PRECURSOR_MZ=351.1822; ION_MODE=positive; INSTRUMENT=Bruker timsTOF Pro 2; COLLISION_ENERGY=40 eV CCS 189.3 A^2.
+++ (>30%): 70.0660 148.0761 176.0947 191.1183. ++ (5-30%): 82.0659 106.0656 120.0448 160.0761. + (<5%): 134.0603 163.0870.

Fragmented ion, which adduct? [M+H]+
Molecular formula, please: C20H22N4O2
Molecular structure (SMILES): Cn1c(CN2CCN(c3ccccc3O)CC2)nc2ccccc2c1=O
What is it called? 2-{[4-(2-hydroxyphenyl)piperazin-1-yl]methyl}-3-methyl-3,4-dihydroquinazolin-4-one
